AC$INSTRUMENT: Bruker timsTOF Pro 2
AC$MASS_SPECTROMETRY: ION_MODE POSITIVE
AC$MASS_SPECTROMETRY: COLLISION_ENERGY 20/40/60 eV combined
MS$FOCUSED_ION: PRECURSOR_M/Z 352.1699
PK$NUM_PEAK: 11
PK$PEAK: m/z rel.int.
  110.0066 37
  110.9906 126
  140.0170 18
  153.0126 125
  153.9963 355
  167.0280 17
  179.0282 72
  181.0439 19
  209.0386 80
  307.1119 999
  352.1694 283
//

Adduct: [M+H]+
Neutral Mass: 351.1617
Precursor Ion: C17H26N3O3S+
Fragments: 307.1119 C15H19N2O3S+; 179.0282 C8H7N2OS+; 153.9963 C6H4NO2S+; 153.0126 C6H5N2OS+; 110.9906 C5H3OS+
Neutral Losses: C2H7N (dimethylamine or ethylamine) to 307.1119
Formula: C17H25N3O3S
Rdbe: 7
Groups: amide; tertiary amine; morpholine; thiophene
Smiles: CN(C)CC1COC2(CCCC2)CN1C(=O)c1ccc(C(N)=O)s1
